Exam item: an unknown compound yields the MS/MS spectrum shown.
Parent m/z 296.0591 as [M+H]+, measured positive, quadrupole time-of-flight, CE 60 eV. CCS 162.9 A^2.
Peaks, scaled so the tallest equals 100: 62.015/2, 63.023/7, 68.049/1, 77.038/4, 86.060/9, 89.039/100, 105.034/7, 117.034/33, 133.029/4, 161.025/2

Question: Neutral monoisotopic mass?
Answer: 295.0514
Question: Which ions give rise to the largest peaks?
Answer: 117.034 C8H5O+; 86.060 C4H8NO+; 77.038 C6H5+
Question: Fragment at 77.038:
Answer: C6H5+
Question: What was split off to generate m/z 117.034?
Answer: C5H9NO4S
Question: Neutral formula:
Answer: C13H13NO5S
Question: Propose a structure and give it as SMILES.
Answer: O=c1ccc2cc(S(=O)(=O)N3CCOCC3)ccc2o1
